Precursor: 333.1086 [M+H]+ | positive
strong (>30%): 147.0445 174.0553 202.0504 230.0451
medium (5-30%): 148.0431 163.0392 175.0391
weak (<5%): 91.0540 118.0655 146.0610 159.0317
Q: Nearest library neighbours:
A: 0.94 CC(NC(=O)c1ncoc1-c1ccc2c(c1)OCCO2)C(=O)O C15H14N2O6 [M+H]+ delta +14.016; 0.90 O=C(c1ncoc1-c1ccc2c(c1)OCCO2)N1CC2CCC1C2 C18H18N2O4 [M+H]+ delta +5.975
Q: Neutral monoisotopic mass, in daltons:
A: 332.1008
Q: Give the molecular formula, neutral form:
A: C16H16N2O6
Q: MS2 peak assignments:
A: 230.0451 C12H8NO4+, 202.0504 C11H8NO3+, 174.0553 C10H8NO2+
Q: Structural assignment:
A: c1nc(C(=O)N(C)CCC(=O)O)c(-c2ccc3c(c2)OCCO3)o1
Q: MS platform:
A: Bruker timsTOF Pro 2
Q: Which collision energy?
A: 40 eV
Q: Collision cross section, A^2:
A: 173.8
